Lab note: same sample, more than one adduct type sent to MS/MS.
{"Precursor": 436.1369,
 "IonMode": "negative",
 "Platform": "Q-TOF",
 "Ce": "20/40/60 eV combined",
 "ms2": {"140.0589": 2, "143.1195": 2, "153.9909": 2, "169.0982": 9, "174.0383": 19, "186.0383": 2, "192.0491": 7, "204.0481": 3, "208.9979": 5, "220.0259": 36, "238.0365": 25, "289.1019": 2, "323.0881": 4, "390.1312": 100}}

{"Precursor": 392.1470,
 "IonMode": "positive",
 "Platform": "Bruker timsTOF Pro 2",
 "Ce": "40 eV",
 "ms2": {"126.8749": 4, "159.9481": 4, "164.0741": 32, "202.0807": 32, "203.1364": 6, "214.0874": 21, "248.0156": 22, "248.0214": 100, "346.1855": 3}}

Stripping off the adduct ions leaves 391.1387 from 436.1369 as [M+HCOO]-; 391.1397 from 392.1470 as [M+H]+.
formula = C19H25N3O2S2
fragments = from the [M+H]+ precursor, 248.0214 C12H10NOS2+
smiles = CCN(CC(=O)NC(C)C)C(=O)c1c(-n2cccc2)sc2c1CCSC2
